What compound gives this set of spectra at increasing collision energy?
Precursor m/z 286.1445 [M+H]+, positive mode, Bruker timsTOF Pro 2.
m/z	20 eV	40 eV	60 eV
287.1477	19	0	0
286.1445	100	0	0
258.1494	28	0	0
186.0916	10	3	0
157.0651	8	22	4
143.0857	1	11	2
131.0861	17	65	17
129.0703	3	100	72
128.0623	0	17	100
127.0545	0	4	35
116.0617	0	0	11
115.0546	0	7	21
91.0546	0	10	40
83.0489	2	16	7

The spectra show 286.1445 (C17H20NO3+) as the strongest signal at low energy, with 128.0623 (C10H8+) taking its place at high energy.
1. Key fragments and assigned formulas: 258.1494 C16H20NO2+; 157.0651 C11H9O+; 143.0857 C11H11+; 131.0861 C10H11+; 129.0703 C10H9+; 128.0623 C10H8+; 127.0545 C10H7+; 116.0617 C9H8+
2. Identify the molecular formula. C17H19NO3
3. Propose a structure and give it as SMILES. O=C1CC2(CCc3ccccc32)C(=O)N1CC1CCOC1
